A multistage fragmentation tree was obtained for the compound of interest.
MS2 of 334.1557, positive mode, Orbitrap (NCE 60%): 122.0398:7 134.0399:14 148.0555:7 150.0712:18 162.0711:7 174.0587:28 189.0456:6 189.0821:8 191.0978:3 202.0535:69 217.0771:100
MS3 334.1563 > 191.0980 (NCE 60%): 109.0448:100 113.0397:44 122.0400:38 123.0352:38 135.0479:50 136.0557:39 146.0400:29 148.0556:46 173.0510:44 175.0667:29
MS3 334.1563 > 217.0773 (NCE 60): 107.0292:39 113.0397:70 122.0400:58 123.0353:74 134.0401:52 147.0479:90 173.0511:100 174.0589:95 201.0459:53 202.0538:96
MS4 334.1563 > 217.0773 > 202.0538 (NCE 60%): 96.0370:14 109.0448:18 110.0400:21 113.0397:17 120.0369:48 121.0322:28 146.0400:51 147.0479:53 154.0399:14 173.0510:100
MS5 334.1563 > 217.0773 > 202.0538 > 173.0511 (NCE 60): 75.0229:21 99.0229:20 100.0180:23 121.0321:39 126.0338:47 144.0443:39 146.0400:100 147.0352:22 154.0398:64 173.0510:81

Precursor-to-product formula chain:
C17H21FN3O3+ -(C6H9NO3)-> C11H12FN2+
C17H21FN3O3+ -(C5H11NO2)-> C12H10FN2O+ -(CH3)-> C11H7FN2O+ -(CHO)-> C10H6FN2+
1. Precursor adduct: [M+H]+
2. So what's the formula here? C17H20FN3O3
3. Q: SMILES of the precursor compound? CCc1c(C(=O)NCC(C)CC(=O)O)cnn1-c1ccc(F)cc1
